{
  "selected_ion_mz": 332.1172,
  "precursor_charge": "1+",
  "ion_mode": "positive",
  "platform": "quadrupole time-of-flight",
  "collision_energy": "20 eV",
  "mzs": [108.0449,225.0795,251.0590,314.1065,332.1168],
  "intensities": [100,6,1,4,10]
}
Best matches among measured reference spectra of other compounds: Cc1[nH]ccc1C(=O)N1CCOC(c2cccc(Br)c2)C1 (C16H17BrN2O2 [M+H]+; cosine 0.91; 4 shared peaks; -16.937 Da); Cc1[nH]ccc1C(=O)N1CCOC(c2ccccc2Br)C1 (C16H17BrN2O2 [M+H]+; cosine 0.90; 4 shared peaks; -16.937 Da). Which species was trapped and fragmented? [M+H]+. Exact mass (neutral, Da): 331.1088. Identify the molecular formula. C17H18ClN3O2. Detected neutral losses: H2O (water) to 314.1065. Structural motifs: amide; lactam; benzene ring; aryl chloride. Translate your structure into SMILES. Cc1[nH]ccc1C(=O)NC1CCCN(c2ccccc2Cl)C1=O.
